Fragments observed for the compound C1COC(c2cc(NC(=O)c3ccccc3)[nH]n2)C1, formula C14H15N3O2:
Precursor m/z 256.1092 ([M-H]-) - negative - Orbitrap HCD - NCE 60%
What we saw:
41.9982|5
66.0346|3
92.0504|3
122.0359|17
145.0408|6
148.0517|100
160.0517|4
178.0624|21
